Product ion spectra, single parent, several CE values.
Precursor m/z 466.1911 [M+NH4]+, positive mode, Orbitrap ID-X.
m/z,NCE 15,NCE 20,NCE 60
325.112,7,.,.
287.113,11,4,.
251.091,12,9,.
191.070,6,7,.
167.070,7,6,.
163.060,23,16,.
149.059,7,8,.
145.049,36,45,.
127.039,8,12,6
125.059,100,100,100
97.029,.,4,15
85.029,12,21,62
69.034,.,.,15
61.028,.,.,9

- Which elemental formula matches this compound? C19H28O12
- Compound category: Organic oxygen compounds > Organooxygen compounds
- Compound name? Orcinol gentiobioside
- Proposed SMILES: Cc1cc(O)cc(OC2OC(COC3OC(CO)C(O)C(O)C3O)C(O)C(O)C2O)c1
- Taxonomic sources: Curculigo orchioides, Curculigo breviscapa
